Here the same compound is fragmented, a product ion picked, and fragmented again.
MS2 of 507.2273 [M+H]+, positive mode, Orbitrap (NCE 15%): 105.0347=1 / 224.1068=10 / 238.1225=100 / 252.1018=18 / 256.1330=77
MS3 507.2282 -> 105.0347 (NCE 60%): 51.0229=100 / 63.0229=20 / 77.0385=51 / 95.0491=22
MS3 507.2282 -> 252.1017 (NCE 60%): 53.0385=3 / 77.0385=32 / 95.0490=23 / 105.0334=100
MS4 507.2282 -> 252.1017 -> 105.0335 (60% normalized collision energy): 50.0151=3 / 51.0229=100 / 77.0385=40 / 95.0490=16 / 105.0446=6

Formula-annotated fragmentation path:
C32H31N2O4+ -(C16H17NO2)-> C16H14NO2+ -(C9H9NO)-> C7H5O+
Formula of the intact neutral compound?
C32H30N2O4
Structure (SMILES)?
O=C(NC(COC(=O)C(Cc1ccccc1)NC(=O)c1ccccc1)Cc1ccccc1)c1ccccc1
Give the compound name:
Asperphenamate
Has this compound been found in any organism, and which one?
Penicillium spathulatum, Begonia nantoensis and 3 more
